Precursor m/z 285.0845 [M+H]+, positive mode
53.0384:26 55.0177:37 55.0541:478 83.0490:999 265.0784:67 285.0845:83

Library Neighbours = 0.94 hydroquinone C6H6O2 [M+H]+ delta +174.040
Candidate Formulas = C13H11F3N2O2 (-0.1 ppm), C12H22Cl2OS (+1.3 ppm), C15H15ClF2O (-2.6 ppm), C8H12ClF3N6 (+2.9 ppm), C16H13FN2S (-4.0 ppm); 22 CHNOPSFCl formulas within 5 ppm
Formula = C13H11F3N2O2
Smiles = CC1CC1c1nc(-c2ccccc2OC(F)(F)F)no1
Instrument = Orbitrap ID-X, MSn scans merged into one pseudo-MS2
Collision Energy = stepped or merged NCE 20/30/40/60
